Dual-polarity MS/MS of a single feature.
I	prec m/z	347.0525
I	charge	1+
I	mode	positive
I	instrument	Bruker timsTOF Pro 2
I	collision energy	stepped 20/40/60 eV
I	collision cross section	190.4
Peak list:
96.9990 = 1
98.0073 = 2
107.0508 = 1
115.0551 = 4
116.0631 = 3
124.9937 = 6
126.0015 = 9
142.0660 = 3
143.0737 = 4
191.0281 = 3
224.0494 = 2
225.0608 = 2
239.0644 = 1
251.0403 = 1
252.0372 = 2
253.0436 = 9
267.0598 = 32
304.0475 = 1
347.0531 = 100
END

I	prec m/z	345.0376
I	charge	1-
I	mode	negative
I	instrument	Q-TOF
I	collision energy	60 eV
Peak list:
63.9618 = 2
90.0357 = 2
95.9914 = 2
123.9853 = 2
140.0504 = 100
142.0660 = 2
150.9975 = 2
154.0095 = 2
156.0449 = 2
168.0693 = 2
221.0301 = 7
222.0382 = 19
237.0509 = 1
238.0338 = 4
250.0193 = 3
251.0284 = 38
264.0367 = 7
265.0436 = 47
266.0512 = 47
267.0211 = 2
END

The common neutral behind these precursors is 346.0452 from 347.0525 as [M+H]+; 346.0449 from 345.0376 as [M-H]-.
Question: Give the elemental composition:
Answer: C16H14N2O3S2
Question: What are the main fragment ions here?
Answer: from the [M+H]+ precursor, 267.0598 C15H11N2OS+; 253.0436 C14H9N2OS+; 115.0551 C9H7+
Question: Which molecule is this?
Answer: 2-[1-(4-methanesulfonylphenyl)prop-1-en-2-yl]-3H,4H-thieno[2,3-d]pyrimidin-4-one
Question: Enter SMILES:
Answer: c1cc(C=C(C)c2nc3sccc3c(=O)[nH]2)ccc1S(C)(=O)=O
